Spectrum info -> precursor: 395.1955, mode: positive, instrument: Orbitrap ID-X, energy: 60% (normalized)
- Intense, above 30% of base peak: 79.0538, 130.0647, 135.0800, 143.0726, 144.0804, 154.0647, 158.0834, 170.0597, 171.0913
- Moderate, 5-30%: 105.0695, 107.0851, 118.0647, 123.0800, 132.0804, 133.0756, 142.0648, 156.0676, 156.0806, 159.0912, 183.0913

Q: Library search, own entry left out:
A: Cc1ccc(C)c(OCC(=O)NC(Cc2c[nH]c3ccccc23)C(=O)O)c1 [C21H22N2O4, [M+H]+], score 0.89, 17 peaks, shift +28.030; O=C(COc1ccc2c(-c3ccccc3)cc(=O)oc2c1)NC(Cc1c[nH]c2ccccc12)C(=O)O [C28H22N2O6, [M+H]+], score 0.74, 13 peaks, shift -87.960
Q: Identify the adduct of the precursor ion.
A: [M+H]+
Q: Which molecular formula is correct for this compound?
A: C23H26N2O4
Q: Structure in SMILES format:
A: CCOC(=O)C(Cc1c[nH]c2ccccc12)NC(=O)COc1ccc(CC)cc1
